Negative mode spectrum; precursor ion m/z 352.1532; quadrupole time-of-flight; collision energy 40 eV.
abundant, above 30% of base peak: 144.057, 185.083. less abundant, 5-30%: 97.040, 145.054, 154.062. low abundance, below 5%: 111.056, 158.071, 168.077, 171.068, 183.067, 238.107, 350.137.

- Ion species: [M-H]-
- Anyone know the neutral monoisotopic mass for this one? 353.1600
- Precursor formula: C17H18N7O2-
- Assign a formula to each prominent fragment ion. 185.083 C10H9N4-; 154.062 C6H8N3O2-; 145.054 C7H5N4-; 144.057 C8H6N3-; 97.040 C4H5N2O-
- Write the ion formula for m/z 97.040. C4H5N2O-
- Which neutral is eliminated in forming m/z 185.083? C7H9N3O2
- Which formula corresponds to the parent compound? C17H19N7O2
- Rings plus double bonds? 12
- Functional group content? aniline nitrogen; pyridine; pyrrolidine; pyrimidine
- Connectivity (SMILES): Cn1c(N2CCC(Nc3ccc4nccnc4n3)C2)cc(=O)n(C)c1=O
